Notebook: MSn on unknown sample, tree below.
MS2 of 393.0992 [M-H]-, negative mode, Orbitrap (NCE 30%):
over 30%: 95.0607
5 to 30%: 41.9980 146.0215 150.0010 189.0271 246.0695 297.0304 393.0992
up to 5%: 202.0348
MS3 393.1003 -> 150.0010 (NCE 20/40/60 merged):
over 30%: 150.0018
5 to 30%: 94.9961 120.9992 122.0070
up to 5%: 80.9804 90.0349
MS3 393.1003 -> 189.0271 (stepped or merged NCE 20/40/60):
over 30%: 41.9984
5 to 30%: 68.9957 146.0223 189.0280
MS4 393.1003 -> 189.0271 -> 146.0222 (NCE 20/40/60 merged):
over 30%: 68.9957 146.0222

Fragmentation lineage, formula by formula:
C18H16F3N4OS- -(C11H12F3N3)-> C7H4NOS-
Formula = C18H17F3N4OS
Smiles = Cc1cc(C)n(C(CNC(=O)c2ccc(C(F)(F)F)nc2)c2ccsc2)n1
